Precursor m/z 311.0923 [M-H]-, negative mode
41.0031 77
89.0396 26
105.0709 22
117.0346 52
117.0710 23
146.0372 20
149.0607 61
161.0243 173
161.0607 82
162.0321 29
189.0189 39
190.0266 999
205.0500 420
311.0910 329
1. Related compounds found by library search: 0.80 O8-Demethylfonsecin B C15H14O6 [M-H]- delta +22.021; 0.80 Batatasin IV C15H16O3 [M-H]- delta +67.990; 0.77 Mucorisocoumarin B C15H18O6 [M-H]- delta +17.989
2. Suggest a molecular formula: C18H16O5
3. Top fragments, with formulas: 205.0500 C11H9O4-, 190.0266 C10H6O4-, 189.0189 C10H5O4-, 161.0607 C10H9O2-, 161.0243 C9H5O3-, 149.0607 C9H9O2-, 117.0346 C8H5O-, 41.0031 C2HO-
4. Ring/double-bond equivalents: 11
5. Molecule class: Methoxyphenols
6. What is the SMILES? COc1ccc(C2=CC(=O)OC2Cc2ccc(O)cc2)c(O)c1
7. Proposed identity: Puerol B
8. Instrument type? Orbitrap ID-X, MSn scans merged into one pseudo-MS2
9. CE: NCE 20/30/40/60 merged
